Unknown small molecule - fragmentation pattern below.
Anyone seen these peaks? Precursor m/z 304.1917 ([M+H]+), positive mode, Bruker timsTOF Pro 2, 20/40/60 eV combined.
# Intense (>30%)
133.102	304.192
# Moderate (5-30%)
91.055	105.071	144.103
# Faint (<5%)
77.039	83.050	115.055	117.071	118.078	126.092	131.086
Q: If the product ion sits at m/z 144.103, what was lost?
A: C11H12O
Q: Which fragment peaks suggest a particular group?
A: 91.055 = benzyl/tropylium
Q: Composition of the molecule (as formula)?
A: C18H25NO3
Q: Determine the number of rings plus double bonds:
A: 7
Q: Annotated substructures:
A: amide, benzene ring, morpholine
Q: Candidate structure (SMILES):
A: C1CC2(COCCN2C(=O)Cc2c(C)cc(C)cc2C)CO1
